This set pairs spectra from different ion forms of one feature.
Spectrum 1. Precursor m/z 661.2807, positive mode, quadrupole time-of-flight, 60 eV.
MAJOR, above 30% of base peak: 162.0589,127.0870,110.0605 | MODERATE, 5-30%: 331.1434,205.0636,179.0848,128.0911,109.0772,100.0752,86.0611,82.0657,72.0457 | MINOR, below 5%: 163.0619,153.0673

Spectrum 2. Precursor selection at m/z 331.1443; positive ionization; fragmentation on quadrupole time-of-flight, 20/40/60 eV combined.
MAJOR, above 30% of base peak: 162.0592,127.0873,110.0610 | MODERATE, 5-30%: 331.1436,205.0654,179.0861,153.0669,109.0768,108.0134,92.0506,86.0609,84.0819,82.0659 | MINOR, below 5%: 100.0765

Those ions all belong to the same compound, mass 330.1367 from 661.2807 as [2M+H]+, 330.1370 from 331.1443 as [M+H]+.
Based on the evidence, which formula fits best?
C13H22N4O4S
What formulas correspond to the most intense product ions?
from the [M+H]+ precursor, 179.0861 C6H15N2O2S+; 162.0592 C6H12NO2S+; 127.0873 C6H11N2O+; 110.0610 C6H8NO+; 84.0819 C5H10N+
In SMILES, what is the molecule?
CCc1noc(C)c1NC(=O)NC1CCCN(S(C)(=O)=O)C1
Proposed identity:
3-(3-ethyl-5-methyl-1,2-oxazol-4-yl)-1-(1-methanesulfonylpiperidin-3-yl)urea
